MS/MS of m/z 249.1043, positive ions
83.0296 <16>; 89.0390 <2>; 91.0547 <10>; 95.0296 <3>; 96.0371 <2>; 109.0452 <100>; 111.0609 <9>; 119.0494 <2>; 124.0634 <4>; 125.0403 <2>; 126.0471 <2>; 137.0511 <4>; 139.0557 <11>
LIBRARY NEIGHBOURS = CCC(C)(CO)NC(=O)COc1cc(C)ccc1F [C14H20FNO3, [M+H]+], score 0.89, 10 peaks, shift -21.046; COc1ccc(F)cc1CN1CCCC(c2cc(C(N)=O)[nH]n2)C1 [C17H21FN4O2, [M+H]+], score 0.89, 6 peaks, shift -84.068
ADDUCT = [M+H]+
NEUTRAL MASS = 248.0961
FORMULA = C13H13FN2O2
FRAGMENTS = 139.0557 C8H8FO+, 109.0452 C7H6F+, 83.0296 C5H4F+
SMILES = Cc1ccc(OCc2nc(C3CC3)no2)cc1F
NAME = 3-cyclopropyl-5-[(3-fluoro-4-methylphenoxy)methyl]-1,2,4-oxadiazole
INSTRUMENT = Bruker timsTOF Pro 2
COLLISION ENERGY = 40 eV
